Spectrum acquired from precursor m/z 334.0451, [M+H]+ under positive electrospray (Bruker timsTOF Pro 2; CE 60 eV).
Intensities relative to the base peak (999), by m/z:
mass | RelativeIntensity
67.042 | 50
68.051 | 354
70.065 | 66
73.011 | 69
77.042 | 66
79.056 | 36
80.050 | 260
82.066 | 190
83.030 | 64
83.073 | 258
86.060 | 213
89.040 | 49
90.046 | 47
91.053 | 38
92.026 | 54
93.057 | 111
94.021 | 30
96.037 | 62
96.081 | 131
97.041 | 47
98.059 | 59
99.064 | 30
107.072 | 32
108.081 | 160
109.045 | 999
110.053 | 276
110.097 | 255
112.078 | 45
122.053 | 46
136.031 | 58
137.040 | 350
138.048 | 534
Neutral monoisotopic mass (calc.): 333.0376
Product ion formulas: 138.048 C8H7FO+; 109.045 C7H6F+; 68.051 C4H6N+
Can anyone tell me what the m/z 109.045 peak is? C7H6F+
If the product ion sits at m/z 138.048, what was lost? C5H11BrNO2
What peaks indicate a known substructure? 109.045 = fluorobenzyl
Deduce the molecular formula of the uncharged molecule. C13H17BrFNO3
What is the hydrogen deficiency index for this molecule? 5
What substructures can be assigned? alcohol; tertiary amine; benzene ring; pyrrolidine; aryl fluoride; aryl bromide
Compound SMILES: C(CN1CC(O)CC1CO)Oc1cc(F)cc(Br)c1
